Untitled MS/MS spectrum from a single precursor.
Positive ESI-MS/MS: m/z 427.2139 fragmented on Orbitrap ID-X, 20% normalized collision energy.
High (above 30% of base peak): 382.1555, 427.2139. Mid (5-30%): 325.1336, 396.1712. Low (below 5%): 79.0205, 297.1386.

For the [M+H]+ case the neutral comes to 427.2139 - 1.0073 = 426.2066 Da.
Candidates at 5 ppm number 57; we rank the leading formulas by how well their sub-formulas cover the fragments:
C17H28FN8O2P +2.2 ppm, 97%
C26H26N4O2 +2.5 ppm, 97%
C18H27F5N4O2 +2.8 ppm, 97%
C19H36Cl2N2O4 +3.3 ppm, 97%
C16H24F2N10O2 +3.4 ppm, 97%
Candidate C26H26N4O2 preferred (+2.5 ppm, RDBE 16); candidates such as C18H27F5N4O2 achieve the same coverage only with more heteroatom kinds.
Given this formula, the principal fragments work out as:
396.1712 C25H22N3O2+, loss of methylamine (CH5N)
382.1555 C24H20N3O2+, loss of dimethylamine or ethylamine (C2H7N)
325.1336 C22H17N2O+, loss of C4H10N2O
Q: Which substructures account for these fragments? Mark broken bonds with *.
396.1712 *C(=O)c1ccc2c(C(=Nc3cccc(CN(C)C)c3)c3ccccc3)c(O)[nH]c2c1
382.1555 *Cc1cccc(N=C(c2ccccc2)c2c(O)[nH]c3cc(C(=O)NC)ccc23)c1
325.1336 *Cc1cccc(N=C(c2ccccc2)c2c(O)[nH]c3cc(*)ccc23)c1
Which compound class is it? Organoheterocyclic compounds > Indoles and derivatives > Indolecarboxylic acids and derivatives
Everything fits MEK inhibitor, C26H26N4O2, SMILES c12cc(C(=O)NC)ccc1c(C(=Nc1cccc(CN(C)C)c1)c1ccccc1)c(O)[nH]2.
